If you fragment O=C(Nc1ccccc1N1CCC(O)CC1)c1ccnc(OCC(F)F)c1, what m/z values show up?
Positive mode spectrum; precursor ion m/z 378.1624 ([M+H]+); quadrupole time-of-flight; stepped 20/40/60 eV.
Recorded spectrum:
{"peaks": [[118.054, 3], [119.061, 6], [133.077, 5], [145.077, 4], [158.042, 8], [169.077, 10], [173.108, 19], [186.037, 14], [288.096, 5], [342.142, 7], [360.153, 12], [378.165, 100]]}
